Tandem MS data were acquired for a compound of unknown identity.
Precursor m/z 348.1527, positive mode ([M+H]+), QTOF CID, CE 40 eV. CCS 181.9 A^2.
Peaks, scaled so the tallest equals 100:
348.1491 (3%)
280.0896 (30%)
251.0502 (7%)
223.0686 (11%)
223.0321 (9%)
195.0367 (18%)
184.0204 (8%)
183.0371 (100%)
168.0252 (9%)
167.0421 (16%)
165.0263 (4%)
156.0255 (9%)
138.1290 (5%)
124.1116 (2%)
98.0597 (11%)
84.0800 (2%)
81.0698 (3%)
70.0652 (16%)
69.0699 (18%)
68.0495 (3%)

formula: C18H19F2N3O2
smiles: CC(C1CC1)N(C(=O)Cn1cnc2cc(F)c(F)cc2c1=O)C1CC1
